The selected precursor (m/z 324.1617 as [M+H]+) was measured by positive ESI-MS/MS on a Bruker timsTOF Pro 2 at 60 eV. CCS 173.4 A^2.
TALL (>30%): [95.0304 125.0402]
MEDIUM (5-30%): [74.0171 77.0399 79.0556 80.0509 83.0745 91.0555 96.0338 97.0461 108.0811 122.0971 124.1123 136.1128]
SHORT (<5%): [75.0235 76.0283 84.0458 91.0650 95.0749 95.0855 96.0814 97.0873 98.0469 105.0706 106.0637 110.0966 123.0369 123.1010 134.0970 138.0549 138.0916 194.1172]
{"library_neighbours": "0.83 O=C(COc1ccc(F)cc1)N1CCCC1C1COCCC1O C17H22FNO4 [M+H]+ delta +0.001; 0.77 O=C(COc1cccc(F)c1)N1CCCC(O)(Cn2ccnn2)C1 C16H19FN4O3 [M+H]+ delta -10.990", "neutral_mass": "323.1533", "formula": "C17H22FNO4", "smiles": "Fc1cccc(OCC(=O)N2CCCC2C2COCCC2O)c1", "name": "2-(3-fluorophenoxy)-1-[2-(4-hydroxyoxan-3-yl)pyrrolidin-1-yl]ethan-1-one"}
